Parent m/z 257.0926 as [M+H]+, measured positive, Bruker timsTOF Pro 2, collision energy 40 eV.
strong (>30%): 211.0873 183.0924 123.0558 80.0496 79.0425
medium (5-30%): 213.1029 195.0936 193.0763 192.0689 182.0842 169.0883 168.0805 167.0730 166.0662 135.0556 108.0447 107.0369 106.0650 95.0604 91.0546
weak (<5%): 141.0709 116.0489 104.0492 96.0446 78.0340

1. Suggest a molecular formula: C14H12N2O3
2. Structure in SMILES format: O=C(NC(C(=O)O)c1ccccc1)c1ccncc1
3. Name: (2S)-2-phenyl-2-[(pyridin-4-yl)formamido]acetic acid
